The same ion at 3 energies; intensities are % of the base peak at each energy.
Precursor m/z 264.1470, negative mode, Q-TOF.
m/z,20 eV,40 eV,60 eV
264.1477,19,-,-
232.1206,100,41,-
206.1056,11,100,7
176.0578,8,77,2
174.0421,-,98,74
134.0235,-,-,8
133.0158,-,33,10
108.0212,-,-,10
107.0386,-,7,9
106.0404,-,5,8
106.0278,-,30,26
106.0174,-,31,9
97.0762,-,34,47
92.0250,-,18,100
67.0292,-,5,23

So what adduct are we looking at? [M-H]-
Write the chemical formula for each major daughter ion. 232.1206 C11H14N5O-; 206.1056 C9H12N5O-; 176.0578 C7H6N5O-; 174.0421 C7H4N5O-; 133.0158 C5HN4O-
Formula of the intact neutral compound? C12H19N5O2
Candidate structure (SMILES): C(C)(C)CN(CCOC)c1nc(=O)c2cn[nH]c2[nH]1
